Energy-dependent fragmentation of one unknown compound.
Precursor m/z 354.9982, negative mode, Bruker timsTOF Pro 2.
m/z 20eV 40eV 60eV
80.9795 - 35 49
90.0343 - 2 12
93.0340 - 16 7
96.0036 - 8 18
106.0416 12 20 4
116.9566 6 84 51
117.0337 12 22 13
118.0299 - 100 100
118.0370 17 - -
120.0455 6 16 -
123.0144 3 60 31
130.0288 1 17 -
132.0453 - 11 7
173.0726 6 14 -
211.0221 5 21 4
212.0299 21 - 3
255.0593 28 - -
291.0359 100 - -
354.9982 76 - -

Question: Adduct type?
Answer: [M-H]-
Question: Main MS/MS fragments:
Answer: 132.0453 C8H6NO-, 130.0288 C8H4NO-, 120.0455 C7H6NO-, 118.0299 C7H4NO-, 117.0337 C8H5O-, 116.9566 C4H2ClS-, 96.0036 C5H4S-, 90.0343 C6H4N-
Question: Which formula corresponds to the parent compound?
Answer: C14H13ClN2O3S2
Question: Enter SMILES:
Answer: CC(NS(=O)(=O)Cc1noc2ccccc12)c1ccc(Cl)s1
